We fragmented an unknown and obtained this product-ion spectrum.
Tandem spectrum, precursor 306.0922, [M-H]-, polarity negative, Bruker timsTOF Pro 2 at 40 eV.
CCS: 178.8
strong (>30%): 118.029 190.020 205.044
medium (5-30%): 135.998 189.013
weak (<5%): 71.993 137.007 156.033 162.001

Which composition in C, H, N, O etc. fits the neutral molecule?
C14H17N3O3S
In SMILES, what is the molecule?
COc1ccc(-c2csc(NC(=O)NC(C)CO)n2)cc1
Name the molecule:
3-(1-hydroxypropan-2-yl)-1-[4-(4-methoxyphenyl)-1,3-thiazol-2-yl]urea
